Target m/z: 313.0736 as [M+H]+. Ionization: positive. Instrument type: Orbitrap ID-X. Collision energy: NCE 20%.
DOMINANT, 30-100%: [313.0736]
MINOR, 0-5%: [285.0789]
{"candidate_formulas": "C17H13ClN2O2 (-0.7 ppm), C8H15ClFN6O2P (-1.1 ppm), C15H9FN4O3 (+1.5 ppm), C10H12F4N4OS (-1.5 ppm), C13H14FN2O4P (-3.8 ppm); 32 CHNOPSFCl formulas within 5 ppm", "formula": "C17H13ClN2O2", "rdbe": "12", "groups": "ketone; benzene ring; aryl chloride", "smiles": "Cc1nc2ccccc2n(CC(=O)c2ccc(Cl)cc2)c1=O"}
